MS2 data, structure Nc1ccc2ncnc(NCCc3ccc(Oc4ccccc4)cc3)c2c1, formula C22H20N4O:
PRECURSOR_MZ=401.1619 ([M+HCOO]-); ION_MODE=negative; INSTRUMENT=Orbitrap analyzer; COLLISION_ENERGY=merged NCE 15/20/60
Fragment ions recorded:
{355.155, 100} = C22H19N4O-;{183.081, 9} = C13H11O-;{171.067, 13} = C9H7N4-;{159.067, 8} = C8H7N4-;{144.056, 4} = C8H6N3-;{123.045, 3};{106.042, 10};{44.998, 53}
